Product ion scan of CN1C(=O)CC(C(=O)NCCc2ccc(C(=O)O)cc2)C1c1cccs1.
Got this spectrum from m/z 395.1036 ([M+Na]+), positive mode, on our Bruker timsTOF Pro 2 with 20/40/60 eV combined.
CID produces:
77.0389/30 "C6H5+", 103.0549/137 "C8H7+", 123.0260/117 "C7H7S+", 126.0374/41 "C6H8NS+", 131.0491/515 "C9H7O+", 174.0554/46 "C10H8NO2+", 176.1071/33 "C11H14NO+", 180.0488/53 "C9H10NOS+", 182.0627/34 "C9H12NOS+", 189.0651/52, 208.0377/23 "C11H7NNaO2+", 208.0443/102 "C10H10NO2S+", 219.1127/101 "C12H15N2O2+", 355.1081/137 "C17H20N2NaO3S+", 395.1045/999 "C19H20N2NaO4S+"
Ion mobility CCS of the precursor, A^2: 189.7
